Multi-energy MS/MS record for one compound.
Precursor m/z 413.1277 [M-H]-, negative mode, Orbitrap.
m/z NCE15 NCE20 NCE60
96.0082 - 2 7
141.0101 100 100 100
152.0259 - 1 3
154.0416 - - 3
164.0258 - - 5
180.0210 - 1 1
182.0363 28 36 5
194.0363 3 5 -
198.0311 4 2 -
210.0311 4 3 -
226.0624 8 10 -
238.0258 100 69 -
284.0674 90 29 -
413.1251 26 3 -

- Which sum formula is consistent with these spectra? C22H23ClN2O4
- In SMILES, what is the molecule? CCOC(=O)C(Cc1c[nH]c2ccccc12)NC(=O)COc1ccc(Cl)c(C)c1
